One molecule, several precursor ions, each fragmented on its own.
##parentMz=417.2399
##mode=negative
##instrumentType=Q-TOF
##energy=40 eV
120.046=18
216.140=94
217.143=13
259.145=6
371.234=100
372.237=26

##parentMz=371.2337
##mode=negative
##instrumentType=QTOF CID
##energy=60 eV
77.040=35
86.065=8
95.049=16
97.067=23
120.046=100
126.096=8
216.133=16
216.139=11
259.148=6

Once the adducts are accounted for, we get 372.2417 from 417.2399 as [M+HCOO]-; 372.2410 from 371.2337 as [M-H]-.
formula	C22H32N2O3
fragments	from the [M-H]- precursor, 216.139 C14H18NO-; 120.046 C7H6NO-; 97.067 C6H9O-; 95.049 C6H7O-; 77.040 C6H5-
smiles	CCC1(C(=O)NCC2CCCCC2O)CCN(C(=O)c2ccccc2)CC1
